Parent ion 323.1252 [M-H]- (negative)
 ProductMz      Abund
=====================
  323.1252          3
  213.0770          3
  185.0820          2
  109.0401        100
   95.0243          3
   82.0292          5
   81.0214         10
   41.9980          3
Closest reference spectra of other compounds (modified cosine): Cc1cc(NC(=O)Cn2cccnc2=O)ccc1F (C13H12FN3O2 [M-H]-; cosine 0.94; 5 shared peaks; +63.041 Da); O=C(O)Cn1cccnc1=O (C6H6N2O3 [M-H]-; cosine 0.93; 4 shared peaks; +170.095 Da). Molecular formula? C16H16N6O2. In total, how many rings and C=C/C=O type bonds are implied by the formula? 12. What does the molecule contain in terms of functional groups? amide; pyridine; pyrazole. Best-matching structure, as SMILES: Cn1nccc1-c1cncc(CNC(=O)Cn2ncccc2=O)c1. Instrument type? Orbitrap ID-X. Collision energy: NCE 20.
